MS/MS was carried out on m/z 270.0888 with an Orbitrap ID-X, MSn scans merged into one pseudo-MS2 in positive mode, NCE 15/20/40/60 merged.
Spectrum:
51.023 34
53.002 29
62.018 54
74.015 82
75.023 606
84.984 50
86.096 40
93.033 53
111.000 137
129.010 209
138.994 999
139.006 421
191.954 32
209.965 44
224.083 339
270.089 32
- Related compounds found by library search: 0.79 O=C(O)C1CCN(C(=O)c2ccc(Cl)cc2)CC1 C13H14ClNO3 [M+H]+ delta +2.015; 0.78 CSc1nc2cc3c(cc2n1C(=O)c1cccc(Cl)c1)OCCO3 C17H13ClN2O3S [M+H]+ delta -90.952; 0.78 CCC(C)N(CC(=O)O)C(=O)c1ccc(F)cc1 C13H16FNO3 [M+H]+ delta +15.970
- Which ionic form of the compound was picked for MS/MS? [M+H]+
- Suggest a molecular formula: C13H16ClNO3
- Product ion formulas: 224.083 C12H15ClNO+; 138.994 C7H4ClO+; 111.000 C6H4Cl+; 93.033 C6H5O+; 86.096 C5H12N+; 75.023 C6H3+; 74.015 C6H2+; 51.023 C4H3+
- What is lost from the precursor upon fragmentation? CH2O2 (formic acid (or H2O + CO)) to 224.083
- How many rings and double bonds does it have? 6
- Groups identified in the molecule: carboxylic acid; amide; benzene ring; aryl chloride
- Structure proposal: CC(C)CC(NC(=O)c1ccccc1Cl)C(=O)O
